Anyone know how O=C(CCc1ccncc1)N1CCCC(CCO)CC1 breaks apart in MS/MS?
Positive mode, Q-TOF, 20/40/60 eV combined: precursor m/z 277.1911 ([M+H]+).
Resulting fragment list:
S [over 30%]: 106.066 [C7H8N+] / 277.191 [C16H25N2O2+]. M [5 to 30%]: 77.039 [C6H5+] / 144.139 [C8H18NO+]. W [up to 5%]: 78.034 [C5H4N+] / 79.054 [C6H7+].
